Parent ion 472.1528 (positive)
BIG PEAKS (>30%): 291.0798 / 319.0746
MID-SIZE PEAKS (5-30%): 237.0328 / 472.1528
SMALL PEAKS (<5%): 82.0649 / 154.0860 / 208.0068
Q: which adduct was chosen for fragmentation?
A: [M+H]+
Q: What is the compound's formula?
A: C23H25N3O6S
Q: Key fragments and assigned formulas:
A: 319.0746 C15H15N2O4S+; 291.0798 C14H15N2O3S+; 237.0328 C10H9N2O3S+; 208.0068 C9H6NO3S+; 154.0860 C8H12NO2+
Q: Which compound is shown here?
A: N-(2,4-dimethoxyphenyl)-1-[(2-oxo-1,2-dihydroquinolin-6-yl)sulfonyl]piperidine-4-carboxamide
Q: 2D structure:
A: COc1ccc(NC(=O)C2CCN(S(=O)(=O)c3ccc4[nH]c(=O)ccc4c3)CC2)c(OC)c1
Q: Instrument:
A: Orbitrap ID-X
Q: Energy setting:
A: NCE 20
